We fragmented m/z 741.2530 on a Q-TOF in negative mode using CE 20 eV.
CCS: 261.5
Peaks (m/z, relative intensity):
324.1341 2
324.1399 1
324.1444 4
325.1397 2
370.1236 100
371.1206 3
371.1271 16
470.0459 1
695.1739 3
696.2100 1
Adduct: [2M-H]-
Formula: C19H21N3O3S
